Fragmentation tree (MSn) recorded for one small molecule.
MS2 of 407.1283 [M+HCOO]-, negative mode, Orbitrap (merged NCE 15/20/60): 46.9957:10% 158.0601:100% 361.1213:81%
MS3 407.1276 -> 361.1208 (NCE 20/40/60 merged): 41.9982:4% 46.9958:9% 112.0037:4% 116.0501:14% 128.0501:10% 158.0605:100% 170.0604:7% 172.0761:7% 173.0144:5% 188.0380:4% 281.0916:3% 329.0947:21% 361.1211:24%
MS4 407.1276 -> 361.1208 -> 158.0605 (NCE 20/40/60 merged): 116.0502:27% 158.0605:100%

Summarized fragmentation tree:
C19H23N2O6S- -(CH2O2)-> C18H21N2O4S- -(C8H13NO3S)-> C10H8NO-
Which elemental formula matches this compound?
C18H22N2O4S
Class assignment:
Organic acids and derivatives > Carboxylic acids and derivatives > Amino acids, peptides, and analogues
Structure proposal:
N(C(=O)Cn1cc(C(C)=O)c2ccccc21)C(CCSC)C(=O)OC
